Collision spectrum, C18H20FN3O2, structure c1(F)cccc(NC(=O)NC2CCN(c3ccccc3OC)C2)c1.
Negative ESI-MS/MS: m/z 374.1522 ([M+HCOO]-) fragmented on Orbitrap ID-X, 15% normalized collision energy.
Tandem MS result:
(328.1467,1000)
(110.0407,388)
(44.9977,108)
